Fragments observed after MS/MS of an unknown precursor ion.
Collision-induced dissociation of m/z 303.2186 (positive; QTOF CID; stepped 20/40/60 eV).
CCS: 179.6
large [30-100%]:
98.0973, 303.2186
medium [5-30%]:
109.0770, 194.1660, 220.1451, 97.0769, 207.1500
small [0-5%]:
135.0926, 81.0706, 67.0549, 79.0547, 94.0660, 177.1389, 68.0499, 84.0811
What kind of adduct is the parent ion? [M+H]+
From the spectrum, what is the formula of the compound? C17H26N4O
Output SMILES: Cc1n[nH]c(C)c1C1CCCCCN1C(=O)NC1CC=CC1
